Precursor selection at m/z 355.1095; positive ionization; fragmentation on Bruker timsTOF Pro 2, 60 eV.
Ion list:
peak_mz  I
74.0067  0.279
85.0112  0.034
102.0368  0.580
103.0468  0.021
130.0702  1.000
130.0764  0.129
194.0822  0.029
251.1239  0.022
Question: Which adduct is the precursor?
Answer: [M+Na]+
Question: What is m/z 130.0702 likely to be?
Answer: C6H12NS+
Question: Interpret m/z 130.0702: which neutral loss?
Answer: C11H8NNaO3
Question: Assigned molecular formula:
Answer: C17H20N2O3S
Question: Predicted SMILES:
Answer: Cc1nc(C(=O)OCCN2CCSCC2)c(-c2ccccc2)o1
Question: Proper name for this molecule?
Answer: 2-(thiomorpholin-4-yl)ethyl 2-methyl-5-phenyl-1,3-oxazole-4-carboxylate
